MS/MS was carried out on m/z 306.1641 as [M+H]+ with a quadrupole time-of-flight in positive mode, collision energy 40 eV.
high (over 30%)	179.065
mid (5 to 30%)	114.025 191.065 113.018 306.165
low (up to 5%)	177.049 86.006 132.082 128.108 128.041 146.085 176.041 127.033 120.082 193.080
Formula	C16H23N3OS
Smiles	Cc1nc2scc(C3CC3)n2c1CNC1COCC1(C)C
